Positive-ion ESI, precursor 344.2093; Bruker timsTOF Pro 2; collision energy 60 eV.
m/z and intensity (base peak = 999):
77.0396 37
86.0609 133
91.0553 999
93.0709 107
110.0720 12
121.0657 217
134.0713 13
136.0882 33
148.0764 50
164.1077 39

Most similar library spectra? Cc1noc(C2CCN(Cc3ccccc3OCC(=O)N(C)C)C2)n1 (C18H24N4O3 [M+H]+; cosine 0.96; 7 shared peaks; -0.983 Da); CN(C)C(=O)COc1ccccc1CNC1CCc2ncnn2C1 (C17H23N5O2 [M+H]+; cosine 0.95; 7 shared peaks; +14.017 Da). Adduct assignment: [M+H]+. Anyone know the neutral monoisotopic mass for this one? 343.2008. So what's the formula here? C18H25N5O2. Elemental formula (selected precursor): C18H26N5O2+. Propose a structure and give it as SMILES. Cc1nnc2n1CC(NCc1ccccc1OCC(=O)N(C)C)CC2. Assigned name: N,N-dimethyl-2-{2-[({3-methyl-5H,6H,7H,8H-[1,2,4]triazolo[4,3-a]pyridin-6-yl}amino)methyl]phenoxy}acetamide.
